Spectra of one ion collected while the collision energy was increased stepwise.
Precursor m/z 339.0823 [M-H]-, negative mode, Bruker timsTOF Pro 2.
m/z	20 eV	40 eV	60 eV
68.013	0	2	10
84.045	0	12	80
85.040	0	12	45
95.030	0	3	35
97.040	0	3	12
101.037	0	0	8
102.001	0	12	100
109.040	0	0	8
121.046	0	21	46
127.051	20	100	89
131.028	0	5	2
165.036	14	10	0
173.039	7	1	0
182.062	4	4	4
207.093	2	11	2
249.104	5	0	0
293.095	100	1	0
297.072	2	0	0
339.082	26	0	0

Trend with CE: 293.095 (C14H14FN2O4-) dominant early, 102.001 (C3H4NOS-) dominant late.
Major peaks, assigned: 293.095 C14H14FN2O4-, 165.036 C9H6FO2-, 127.051 C5H7N2O2-, 121.046 C8H6F-, 102.001 C3H4NOS-, 97.040 C4H5N2O-, 95.030 C6H4F-, 85.040 C3H5N2O-. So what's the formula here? C15H17FN2O4S. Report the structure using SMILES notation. CC(=O)N1CSCC1C(=O)NC(CC(=O)O)c1ccc(F)cc1.
